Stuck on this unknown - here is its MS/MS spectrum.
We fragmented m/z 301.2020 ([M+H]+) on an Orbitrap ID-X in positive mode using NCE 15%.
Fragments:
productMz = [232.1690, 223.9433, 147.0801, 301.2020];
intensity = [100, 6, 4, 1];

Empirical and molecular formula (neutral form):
C17H24N4O
Any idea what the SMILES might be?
CCCc1ccc(C(=O)NC(Cn2ccnn2)C(C)C)cc1
